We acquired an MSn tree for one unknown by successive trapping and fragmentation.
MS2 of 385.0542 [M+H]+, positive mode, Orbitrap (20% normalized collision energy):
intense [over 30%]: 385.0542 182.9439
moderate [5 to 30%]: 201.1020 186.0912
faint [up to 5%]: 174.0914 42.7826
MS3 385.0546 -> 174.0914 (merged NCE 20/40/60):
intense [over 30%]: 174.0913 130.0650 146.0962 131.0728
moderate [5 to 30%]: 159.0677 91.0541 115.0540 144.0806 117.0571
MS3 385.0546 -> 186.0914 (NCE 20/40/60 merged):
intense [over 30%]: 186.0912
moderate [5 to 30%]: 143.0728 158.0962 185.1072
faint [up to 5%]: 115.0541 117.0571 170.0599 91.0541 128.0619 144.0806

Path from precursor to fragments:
C19H18BrN2O2+ -(C8H6BrNO)-> C11H12NO+
C19H18BrN2O2+ -(C7H6BrNO)-> C12H12NO+
formula	C19H17BrN2O2
class	Benzenoids > Benzene and substituted derivatives
smiles	CN1C(=O)C2(CCN(C(=O)c3cccc(Br)c3)C2)c2ccccc21
